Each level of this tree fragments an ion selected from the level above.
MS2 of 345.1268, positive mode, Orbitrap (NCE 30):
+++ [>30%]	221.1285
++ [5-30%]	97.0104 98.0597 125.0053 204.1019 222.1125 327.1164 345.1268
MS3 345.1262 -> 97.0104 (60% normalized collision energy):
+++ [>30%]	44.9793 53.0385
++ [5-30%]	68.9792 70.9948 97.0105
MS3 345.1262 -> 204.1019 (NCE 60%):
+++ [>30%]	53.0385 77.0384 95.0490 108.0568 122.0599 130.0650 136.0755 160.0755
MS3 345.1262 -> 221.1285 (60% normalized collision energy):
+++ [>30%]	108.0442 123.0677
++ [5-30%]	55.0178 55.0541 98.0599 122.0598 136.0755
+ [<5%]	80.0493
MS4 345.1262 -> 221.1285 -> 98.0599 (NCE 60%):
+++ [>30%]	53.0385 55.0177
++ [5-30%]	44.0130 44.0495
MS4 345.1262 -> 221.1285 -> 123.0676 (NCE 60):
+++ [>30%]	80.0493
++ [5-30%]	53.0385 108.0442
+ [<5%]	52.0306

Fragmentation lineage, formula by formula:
C18H21N2O3S+ -(C13H16N2O3)-> C5H5S+
C18H21N2O3S+ -(C6H7NOS)-> C12H14NO2+
C18H21N2O3S+ -(C6H4OS)-> C12H17N2O2+ -(C7H9NO)-> C5H8NO+
C18H21N2O3S+ -(C6H4OS)-> C12H17N2O2+ -(C5H8NO)-> C7H9NO+
adduct: [M+H]+
formula: C18H20N2O3S
smiles: COc1ccc(N2CC(CNC(=O)Cc3cccs3)CC2=O)cc1
